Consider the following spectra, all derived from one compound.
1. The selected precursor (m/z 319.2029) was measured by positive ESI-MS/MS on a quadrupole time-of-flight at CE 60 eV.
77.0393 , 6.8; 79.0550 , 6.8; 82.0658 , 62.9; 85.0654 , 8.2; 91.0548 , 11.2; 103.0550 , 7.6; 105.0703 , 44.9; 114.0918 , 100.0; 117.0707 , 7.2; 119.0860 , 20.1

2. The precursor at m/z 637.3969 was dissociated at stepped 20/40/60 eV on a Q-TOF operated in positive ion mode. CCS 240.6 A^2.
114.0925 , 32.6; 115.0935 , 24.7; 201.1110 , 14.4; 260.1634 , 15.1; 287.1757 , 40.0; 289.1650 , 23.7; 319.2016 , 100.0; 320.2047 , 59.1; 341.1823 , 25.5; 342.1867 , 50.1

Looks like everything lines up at 318.1956 from 319.2029 as [M+H]+; 318.1948 from 637.3969 as [2M+H]+ neutral.
FORMULA: C18H26N2O3
FRAGMENTS: from the [2M+H]+ precursor, 319.2016 C18H27N2O3+, 287.1757 C17H23N2O2+, 260.1634 C16H22NO2+, 114.0925 C6H12NO+
SMILES: CNC(=O)C1(COC)CCCN1C(=O)CCc1ccccc1C
